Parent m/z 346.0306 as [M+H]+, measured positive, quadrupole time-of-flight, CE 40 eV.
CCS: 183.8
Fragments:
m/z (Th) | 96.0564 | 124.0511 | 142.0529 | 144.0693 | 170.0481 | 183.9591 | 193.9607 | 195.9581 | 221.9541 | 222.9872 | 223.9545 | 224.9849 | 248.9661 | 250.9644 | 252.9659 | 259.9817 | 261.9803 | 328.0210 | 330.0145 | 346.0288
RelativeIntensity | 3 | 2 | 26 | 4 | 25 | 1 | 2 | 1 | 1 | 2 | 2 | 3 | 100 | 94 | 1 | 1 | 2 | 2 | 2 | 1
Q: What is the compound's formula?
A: C14H12BrN5O
Q: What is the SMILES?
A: Cn1cc(NC(=O)c2cnn(-c3ccc(Br)cc3)c2)cn1
